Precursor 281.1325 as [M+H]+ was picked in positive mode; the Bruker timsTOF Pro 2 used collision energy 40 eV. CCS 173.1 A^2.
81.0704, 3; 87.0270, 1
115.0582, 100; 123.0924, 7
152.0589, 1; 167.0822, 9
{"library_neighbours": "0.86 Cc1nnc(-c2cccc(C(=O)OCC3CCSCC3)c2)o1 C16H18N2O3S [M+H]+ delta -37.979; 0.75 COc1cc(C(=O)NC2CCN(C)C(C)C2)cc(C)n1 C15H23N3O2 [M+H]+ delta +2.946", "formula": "C14H20N2O2S", "fragments": "167.0822 C8H11N2O2+; 123.0924 C7H11N2+; 115.0582 C6H11S+", "groups": "ester; thioether; pyridine", "smiles": "CN(C)c1cc(C(=O)OCC2CCSCC2)ccn1"}
